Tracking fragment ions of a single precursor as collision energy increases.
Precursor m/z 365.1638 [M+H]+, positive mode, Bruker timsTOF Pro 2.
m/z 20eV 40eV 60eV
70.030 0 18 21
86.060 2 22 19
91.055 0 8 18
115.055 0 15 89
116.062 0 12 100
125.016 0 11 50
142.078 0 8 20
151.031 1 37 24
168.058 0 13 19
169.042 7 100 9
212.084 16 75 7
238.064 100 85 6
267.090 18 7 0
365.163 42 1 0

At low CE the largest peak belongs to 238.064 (C12H13ClNO2+); by high CE, 116.062 (C9H8+) is largest.
1. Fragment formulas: 267.090 C13H16ClN2O2+, 238.064 C12H13ClNO2+, 212.084 C11H15ClNO+, 169.042 C9H10ClO+, 168.058 C9H11ClN+, 151.031 C9H8Cl+, 142.078 C11H10+, 125.016 C7H6Cl+
2. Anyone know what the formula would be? C19H25ClN2O3
3. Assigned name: (2RS&,3RS&)-2-(3-chlorophenyl)-N-{[(2RS,3RS)-2-ethenyloxolan-3-yl]methyl}-3-methylmorpholine-4-carboxamide
4. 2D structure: C(=C)C1OCCC1CNC(=O)N1CCOC(c2cccc(Cl)c2)C1C
